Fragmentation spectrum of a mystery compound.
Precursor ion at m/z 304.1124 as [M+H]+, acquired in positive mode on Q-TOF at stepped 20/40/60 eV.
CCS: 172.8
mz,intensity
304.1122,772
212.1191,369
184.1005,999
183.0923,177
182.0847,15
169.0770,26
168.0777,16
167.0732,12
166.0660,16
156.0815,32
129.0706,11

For [M+H]+ the neutral molecule weighs 304.1124 - 1.0073 = 303.1051.
Accurate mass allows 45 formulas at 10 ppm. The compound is C15H17N3O2S (+3.2 ppm, 9 rings plus double bonds).
Fragments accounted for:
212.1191 C13H14N3+, loss of C2H4O2S
184.1005 C12H12N2+, loss of C3H6NO2S
183.0923 C12H11N2+, loss of C3H7NO2S
156.0815 C11H10N+, loss of C4H8N2O2S
Candidate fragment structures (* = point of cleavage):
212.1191 *CN(*)Cc1cccc(-c2cncc(N)c2)c1
184.1005 *Cc1cccc(-c2cncc(N)c2)c1
183.0923 *Cc1cccc(-c2cncc(N)c2)c1
156.0815 *c1cccc(-c2cncc(*)c2)c1
Best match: Nc1cncc(-c2cccc(CN3CCCS3(=O)=O)c2)c1 [C15H17N3O2S]
